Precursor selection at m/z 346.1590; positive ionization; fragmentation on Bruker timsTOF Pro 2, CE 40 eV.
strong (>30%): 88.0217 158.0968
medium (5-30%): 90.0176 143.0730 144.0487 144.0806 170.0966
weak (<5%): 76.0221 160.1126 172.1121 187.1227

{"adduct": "[M+H]+", "neutral_mass": "345.1511", "precursor_ion": "C18H24N3O2S+", "fragments": "158.0968 C11H12N+, 143.0730 C10H9N+, 88.0217 C3H6NS+", "formula": "C18H23N3O2S", "rdbe": "9", "groups": "amide, thioether, benzene ring, indole", "smiles": "O=C(CC)N1CSCC1C(=O)NCCc1c[nH]c2cc(C)ccc12", "name": "N-[2-(6-methyl-1H-indol-3-yl)ethyl]-3-propanoyl-1,3-thiazolidine-4-carboxamide"}
